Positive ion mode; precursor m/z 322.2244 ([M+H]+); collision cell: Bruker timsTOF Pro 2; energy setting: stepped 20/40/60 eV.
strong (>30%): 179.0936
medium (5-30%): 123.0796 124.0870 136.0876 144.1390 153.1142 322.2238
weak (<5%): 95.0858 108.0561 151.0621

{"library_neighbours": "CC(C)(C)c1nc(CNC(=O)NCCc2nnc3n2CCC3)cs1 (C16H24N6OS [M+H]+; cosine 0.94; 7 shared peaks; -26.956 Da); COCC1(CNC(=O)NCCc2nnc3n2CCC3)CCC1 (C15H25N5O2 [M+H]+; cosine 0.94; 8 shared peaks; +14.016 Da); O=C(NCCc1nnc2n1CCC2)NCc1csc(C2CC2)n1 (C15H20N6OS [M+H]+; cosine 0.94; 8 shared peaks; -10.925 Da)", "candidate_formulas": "C13H28FN5O3 (-1.5 ppm), C16H27N5O2 (+2.0 ppm), C16H35NOS2 (+3.5 ppm), C11H28ClN9 (+4.7 ppm), C14H26F3N5 (+9.6 ppm); 10 CHNOPSFCl formulas within 10 ppm", "formula": "C16H27N5O2", "precursor_ion": "C16H28N5O2+", "fragments": "179.0936 C8H11N4O+; 153.1142 C7H13N4+; 136.0876 C7H10N3+; 124.0870 C6H10N3+; 123.0796 C8H11O+", "smiles": "C(=O)(NCCc1nnc2n1CCC2)NCC1(CCOC)CCC1"}
